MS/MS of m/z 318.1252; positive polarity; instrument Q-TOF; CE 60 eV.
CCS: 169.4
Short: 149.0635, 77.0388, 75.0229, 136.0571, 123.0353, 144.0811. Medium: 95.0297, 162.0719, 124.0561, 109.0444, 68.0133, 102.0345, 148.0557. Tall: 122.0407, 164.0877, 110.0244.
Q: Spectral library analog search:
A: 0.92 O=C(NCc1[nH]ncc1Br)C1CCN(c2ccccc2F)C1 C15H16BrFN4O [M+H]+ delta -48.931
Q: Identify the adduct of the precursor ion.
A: [M+H]+
Q: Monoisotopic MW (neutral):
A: 317.1176
Q: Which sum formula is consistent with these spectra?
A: C16H16FN3O3
Q: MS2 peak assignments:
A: 164.0877 C10H11FN+, 162.0719 C10H9FN+, 124.0561 C7H7FN+, 122.0407 C7H5FN+, 95.0297 C6H4F+
Q: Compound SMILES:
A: c1(C)ocnc1C(=O)NC1CCCN(c2ccccc2F)C1=O
